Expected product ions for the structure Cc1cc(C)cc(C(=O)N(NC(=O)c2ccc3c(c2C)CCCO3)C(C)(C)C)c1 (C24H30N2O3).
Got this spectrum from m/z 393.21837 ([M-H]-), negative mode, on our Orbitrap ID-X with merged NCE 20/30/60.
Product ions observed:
**Small peaks (<5%)** 191.07081 204.13871 [C13H18NO-] 337.15488 [C20H21N2O3-]
**Mid-size peaks (5-30%)** 105.07060 [C8H9-]
**Big peaks (>30%)** 149.06038 [C9H9O2-] 393.21691 [C24H29N2O3-]
